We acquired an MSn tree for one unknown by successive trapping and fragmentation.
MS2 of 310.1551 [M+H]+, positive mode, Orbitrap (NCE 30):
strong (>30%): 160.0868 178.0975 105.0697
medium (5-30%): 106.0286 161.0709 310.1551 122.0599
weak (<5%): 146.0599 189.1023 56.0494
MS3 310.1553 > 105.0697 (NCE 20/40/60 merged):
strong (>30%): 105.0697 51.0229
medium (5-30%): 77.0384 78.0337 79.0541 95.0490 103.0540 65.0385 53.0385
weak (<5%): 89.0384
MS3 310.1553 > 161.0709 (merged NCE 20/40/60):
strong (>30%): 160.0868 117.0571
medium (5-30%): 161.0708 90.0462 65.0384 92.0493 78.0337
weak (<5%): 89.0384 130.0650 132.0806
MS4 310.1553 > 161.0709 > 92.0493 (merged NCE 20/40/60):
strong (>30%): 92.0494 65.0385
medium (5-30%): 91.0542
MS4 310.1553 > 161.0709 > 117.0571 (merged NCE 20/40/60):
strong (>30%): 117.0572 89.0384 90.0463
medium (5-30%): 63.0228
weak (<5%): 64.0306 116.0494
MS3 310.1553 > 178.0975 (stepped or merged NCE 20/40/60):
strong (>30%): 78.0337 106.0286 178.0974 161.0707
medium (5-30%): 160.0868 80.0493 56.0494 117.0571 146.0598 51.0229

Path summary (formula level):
C18H20N3O2+ -(C10H11N3O2)-> C8H9+
C18H20N3O2+ -(C9H11NO)-> C9H9N2O+ -(C3H3NO)-> C6H6N+
C18H20N3O2+ -(C9H11NO)-> C9H9N2O+ -(CH2NO)-> C8H7N+
C18H20N3O2+ -(C9H8O)-> C9H12N3O+
Question: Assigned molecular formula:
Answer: C18H19N3O2
Question: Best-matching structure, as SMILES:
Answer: CC1=NN(C(=O)Cc2ccc(C)cc2)C(O)(c2cccnc2)C1
